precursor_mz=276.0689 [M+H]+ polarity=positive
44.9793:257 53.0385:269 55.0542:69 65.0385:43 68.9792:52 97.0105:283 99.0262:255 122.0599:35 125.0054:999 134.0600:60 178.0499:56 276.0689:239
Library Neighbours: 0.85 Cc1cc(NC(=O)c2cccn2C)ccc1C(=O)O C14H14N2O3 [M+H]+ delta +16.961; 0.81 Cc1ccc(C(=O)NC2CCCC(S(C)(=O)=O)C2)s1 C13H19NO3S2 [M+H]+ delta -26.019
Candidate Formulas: C14H13NO3S (0.0 ppm), C11H11F2NO5 (+4.0 ppm), C9H13F4NO2S (+4.8 ppm); 18 CHNOPSFCl formulas within 5 ppm
Formula: C14H13NO3S
Smiles: O=C(Nc1ccc(C(=O)O)c(C)c1)c1cscc1C
Instrument: Orbitrap ID-X, MSn scans merged into one pseudo-MS2
Collision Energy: NCE 20/30/40/60 merged
